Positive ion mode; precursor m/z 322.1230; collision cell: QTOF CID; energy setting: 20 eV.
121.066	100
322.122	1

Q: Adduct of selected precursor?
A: [M+H]+
Q: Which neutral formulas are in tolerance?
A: C10H14F3N7O2 (-1.2 ppm), C15H19N3O3S (+3.1 ppm), C11H19N3O8 (-4.6 ppm), C12H15N7O4 (-8.8 ppm), C12H20F5NOS (-8.9 ppm); 52 CHNOPSFCl formulas within 10 ppm
Q: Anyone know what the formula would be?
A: C15H19N3O3S
Q: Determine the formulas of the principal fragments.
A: 121.066 C8H9O+
Q: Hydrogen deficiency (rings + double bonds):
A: 8
Q: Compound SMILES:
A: COc1ccc(CNS(=O)(=O)c2cn3c(n2)CCCC3)cc1
